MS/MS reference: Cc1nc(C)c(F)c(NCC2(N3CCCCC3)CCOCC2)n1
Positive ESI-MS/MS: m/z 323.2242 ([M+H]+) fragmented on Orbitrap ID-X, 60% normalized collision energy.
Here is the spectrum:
# medium (5 to 30%)
41.038 [C3H5+]	43.018 [C2H3O+]
# strong (over 30%)
67.054 [C5H7+]	69.069 [C5H9+]	79.054 [C6H7+]	86.096 [C5H12N+]	97.064 [C6H9O+]	142.077 [C6H9FN3+]
